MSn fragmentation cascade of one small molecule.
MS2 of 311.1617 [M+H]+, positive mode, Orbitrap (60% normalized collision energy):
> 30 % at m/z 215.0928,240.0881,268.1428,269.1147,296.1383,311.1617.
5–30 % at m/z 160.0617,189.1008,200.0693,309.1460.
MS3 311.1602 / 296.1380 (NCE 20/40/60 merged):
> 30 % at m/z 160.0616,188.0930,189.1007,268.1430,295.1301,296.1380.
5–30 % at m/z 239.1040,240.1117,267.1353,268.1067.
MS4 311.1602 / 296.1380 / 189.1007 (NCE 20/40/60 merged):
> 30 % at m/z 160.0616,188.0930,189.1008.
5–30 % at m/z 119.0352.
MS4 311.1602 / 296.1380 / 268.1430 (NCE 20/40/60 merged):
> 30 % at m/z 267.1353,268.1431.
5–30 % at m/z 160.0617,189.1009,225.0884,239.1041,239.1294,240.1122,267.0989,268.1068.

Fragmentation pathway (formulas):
C16H19N6O+, minus CH3 gives C15H16N6O+, minus C6H5NO gives C9H11N5+
C16H19N6O+, minus CH3 gives C15H16N6O+, minus CO gives C14H16N6+
- What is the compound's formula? C16H18N6O
- Deduced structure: COc1ccc(Nc2nc(N3CCCC3)nc3[nH]ncc23)cc1
